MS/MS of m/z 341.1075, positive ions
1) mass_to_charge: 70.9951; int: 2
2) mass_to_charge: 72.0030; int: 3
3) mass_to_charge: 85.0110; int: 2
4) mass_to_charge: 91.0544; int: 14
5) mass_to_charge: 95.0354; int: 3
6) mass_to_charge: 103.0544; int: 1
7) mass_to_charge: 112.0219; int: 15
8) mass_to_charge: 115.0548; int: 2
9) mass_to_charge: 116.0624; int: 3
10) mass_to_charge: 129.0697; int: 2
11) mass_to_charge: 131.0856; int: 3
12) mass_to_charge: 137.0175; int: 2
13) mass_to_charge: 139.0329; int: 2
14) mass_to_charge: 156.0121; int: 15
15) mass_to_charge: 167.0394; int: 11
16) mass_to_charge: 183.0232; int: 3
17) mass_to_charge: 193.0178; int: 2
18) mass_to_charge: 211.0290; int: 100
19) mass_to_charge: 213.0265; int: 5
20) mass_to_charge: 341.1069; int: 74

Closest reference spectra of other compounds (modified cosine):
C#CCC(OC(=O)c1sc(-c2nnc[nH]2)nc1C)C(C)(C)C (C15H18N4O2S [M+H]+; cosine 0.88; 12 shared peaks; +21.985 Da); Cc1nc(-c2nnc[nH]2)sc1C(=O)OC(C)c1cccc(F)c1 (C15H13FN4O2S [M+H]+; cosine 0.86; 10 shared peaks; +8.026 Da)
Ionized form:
[M+H]+
Formula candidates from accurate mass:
C17H16N4O2S (+2.4 ppm), C9H20N6O4S2 (+4.3 ppm), C12H19F6O2P (-7.2 ppm); 90 CHNOPSFCl formulas within 10 ppm
Formula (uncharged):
C17H16N4O2S
Annotate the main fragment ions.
167.0394 C6H7N4S+, 116.0624 C9H8+, 91.0544 C7H7+
Diagnostic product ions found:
91.0544 = benzyl/tropylium
Candidate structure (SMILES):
Cc1nc(-c2nnc[nH]2)sc1C(=O)OC1(Cc2ccccc2)CC1
Compound:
1-benzylcyclopropyl 4-methyl-2-(4H-1,2,4-triazol-3-yl)-1,3-thiazole-5-carboxylate
Instrument:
Bruker timsTOF Pro 2
Collision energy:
stepped 20/40/60 eV
Collision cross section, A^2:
178.7
